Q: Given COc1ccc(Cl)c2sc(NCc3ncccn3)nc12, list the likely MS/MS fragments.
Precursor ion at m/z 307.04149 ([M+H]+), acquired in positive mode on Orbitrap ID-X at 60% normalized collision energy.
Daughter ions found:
strong [30-100%]: 274.99112 [C12H6ClN3OS+], 212.98796 [C8H6ClN2OS+], 185.97690 [C7H5ClNOS+], 184.99286 [C7H6ClN2S+], 108.05503 [C5H6N3+] | medium [5-30%]: 292.01770 [C12H9ClN4OS+], 227.00359 [C9H8ClN2OS+], 211.97995 [C8H5ClN2OS+], 198.97227 [C7H4ClN2OS+], 187.99263, 184.96953, 169.98213 [C7H5ClNS+], 152.01564, 127.01773, 94.05199 [C5H6N2+], 81.04423 [C4H5N2+]
